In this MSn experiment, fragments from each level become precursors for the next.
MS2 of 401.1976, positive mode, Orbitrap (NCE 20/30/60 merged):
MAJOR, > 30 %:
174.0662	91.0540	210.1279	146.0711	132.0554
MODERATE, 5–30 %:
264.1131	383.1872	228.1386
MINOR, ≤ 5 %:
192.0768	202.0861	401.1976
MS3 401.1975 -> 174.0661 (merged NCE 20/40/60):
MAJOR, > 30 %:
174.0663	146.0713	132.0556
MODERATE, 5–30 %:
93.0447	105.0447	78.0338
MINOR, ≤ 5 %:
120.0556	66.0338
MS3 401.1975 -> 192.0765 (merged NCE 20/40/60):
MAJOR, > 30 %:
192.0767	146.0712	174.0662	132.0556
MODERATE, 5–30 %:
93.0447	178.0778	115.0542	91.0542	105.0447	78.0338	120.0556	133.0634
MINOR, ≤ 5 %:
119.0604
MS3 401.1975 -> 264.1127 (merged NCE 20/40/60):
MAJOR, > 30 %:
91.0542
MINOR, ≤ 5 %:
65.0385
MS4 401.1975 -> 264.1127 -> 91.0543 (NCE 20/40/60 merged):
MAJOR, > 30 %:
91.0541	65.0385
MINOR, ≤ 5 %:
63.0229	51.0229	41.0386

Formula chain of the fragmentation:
C24H25N4O2+ -(C15H17NO)-> C9H8N3O+
C24H25N4O2+ -(C8H11NO)-> C16H14N3O+ -(C9H7N3O)-> C7H7+
Adduct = [M+H]+
Formula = C24H24N4O2
Smiles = O=C(CCc1nc2ncccc2[nH]1)N(Cc1ccccc1)CC(O)c1ccccc1
